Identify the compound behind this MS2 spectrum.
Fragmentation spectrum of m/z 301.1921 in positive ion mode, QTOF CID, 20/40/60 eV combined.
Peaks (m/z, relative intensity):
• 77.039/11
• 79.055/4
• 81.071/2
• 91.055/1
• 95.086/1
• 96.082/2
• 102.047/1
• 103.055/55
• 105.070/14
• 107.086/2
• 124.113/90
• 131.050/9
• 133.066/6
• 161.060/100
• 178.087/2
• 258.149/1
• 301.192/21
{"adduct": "[M+H]+", "precursor_ion": "C18H25N2O2+", "fragments": "161.060 C10H9O2+, 124.113 C8H14N+, 105.070 C8H9+, 103.055 C8H7+, 77.039 C6H5+", "diagnostic_ions": "77.039 = phenyl", "formula": "C18H24N2O2", "groups": "amide, primary amine, benzene ring", "smiles": "c1ccc2c(c1C(=O)NC1CCC3(CC1)CC3N)CCOC2"}
